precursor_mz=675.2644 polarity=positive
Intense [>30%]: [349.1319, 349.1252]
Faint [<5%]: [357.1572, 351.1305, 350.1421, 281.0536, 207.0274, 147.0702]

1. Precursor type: [2M+Na]+
2. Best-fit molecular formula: C17H18N4O3
3. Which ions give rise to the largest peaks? 207.0274 C9H4N4NaO+
4. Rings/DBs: 11
5. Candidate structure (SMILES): COc1ccccc1C(=O)N1CCN(C(=O)c2cnccn2)CC1
6. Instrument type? Bruker timsTOF Pro 2
7. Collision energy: 20/40/60 eV combined
8. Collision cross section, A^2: 242.7
